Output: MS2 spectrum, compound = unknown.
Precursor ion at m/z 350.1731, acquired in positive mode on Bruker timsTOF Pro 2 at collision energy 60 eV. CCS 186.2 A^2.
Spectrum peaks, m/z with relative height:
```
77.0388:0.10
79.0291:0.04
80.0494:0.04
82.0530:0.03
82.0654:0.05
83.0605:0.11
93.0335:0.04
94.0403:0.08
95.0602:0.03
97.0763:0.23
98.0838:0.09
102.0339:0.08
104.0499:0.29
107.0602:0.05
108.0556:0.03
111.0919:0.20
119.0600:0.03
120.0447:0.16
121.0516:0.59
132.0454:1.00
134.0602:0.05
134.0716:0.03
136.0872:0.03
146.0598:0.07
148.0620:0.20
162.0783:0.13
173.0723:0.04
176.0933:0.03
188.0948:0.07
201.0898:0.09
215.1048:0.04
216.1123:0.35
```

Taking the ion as [M+H]+, the neutral mass is 350.1731 - 1.0073 = 349.1658 Da.
Of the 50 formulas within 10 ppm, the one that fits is C18H19N7O (+2.0 ppm, RDBE 13).
Interpretation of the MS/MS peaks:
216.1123 C12H14N3O+, loss of C6H6N4
132.0454 C8H6NO+, loss of C10H14N6
121.0516 C5H5N4+, loss of C13H15N3O
104.0499 C7H6N+, loss of C11H14N6O
97.0763 C5H9N2+, loss of C13H11N5O
Suggested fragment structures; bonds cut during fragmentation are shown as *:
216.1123 *C1CN(Cc2nc3ccccc3o2)CCN1*
132.0454 *Cc1nc2ccccc2o1
121.0516 *c1ccc2nncn2n1
97.0763 *N1CCN(*)C(C)C1
Annotated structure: 2-[(3-methyl-4-{[1,2,4]triazolo[4,3-b]pyridazin-6-yl}piperazin-1-yl)methyl]-1,3-benzoxazole (C18H19N7O), CC1CN(Cc2nc3ccccc3o2)CCN1c1ccc2nncn2n1
